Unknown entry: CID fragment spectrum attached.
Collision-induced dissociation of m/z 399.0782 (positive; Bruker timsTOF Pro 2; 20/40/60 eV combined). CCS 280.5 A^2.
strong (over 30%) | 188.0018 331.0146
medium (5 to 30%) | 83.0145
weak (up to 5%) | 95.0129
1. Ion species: [M+H]+
2. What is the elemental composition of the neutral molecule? C17H19ClN2O5S
3. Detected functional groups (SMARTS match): amide; sulfonamide; benzene ring; furan; aryl chloride
4. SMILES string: CNS(=O)(=O)c1cc(C(=O)Nc2cc(Cl)ccc2OCC2CCC2)co1
5. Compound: N-[5-chloro-2-(cyclobutylmethoxy)phenyl]-5-(methylsulfamoyl)furan-3-carboxamide
